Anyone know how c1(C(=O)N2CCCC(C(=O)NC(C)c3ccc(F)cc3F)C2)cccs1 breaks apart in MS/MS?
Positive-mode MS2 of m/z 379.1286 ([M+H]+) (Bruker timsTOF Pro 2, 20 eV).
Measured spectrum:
110.9904 12 C5H3OS+
141.0518 20 C8H7F2+
222.0593 100 C11H12NO2S+
239.0859 66
379.1296 80 C19H21F2N2O2S+
